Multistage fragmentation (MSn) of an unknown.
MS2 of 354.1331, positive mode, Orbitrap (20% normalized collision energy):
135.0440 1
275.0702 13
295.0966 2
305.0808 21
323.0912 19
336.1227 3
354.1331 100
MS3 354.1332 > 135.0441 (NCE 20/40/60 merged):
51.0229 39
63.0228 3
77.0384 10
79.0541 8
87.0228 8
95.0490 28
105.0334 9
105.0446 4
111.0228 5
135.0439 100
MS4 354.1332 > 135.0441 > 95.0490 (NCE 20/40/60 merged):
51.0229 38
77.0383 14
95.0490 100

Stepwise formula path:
C20H20NO5+ -(C12H13NO3)-> C8H7O2+ -(C2O)-> C6H7O+
1. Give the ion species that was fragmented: [M+H]+
2. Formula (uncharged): C20H19NO5
3. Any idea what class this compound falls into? Alkaloids and derivatives > Benzophenanthridine alkaloids > Hexahydrobenzophenanthridine alkaloids
4. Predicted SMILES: CN1Cc2c(ccc3c2OCO3)C2C(O)Cc3cc4c(cc3C21)OCO4
5. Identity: Chelidonine
6. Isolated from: Chelidonium majus, Stylophorum diphyllum and 10 more
